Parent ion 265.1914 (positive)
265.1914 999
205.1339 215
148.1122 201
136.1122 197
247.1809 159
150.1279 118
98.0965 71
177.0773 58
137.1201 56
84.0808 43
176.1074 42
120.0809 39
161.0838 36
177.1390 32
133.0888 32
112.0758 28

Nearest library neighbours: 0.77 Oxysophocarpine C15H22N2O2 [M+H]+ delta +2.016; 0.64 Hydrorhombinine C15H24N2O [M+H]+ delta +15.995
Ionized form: [M+H]+
Possible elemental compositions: C15H24N2O2 (+1.3 ppm), C12H25FN2O3 (-3.0 ppm), C13H29O3P (-5.0 ppm); 5 CHNOPSFCl formulas within 5 ppm
Empirical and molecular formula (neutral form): C15H24N2O2
Based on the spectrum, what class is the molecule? Alkaloids and derivatives > Lupin alkaloids > Matrine alkaloids
Assign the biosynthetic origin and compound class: Alkaloids > Lysine alkaloids > Quinolizidine alkaloids
Substructure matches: lactam, piperidine
Can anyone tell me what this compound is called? Oxymatrine
Give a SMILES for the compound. C1(=O)CCCC2C3CCC[N+]4([O-])CCCC(CN12)C34
Which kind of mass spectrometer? Orbitrap ID-X, MSn scans merged into one pseudo-MS2
Collision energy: merged NCE 20/40/45/60
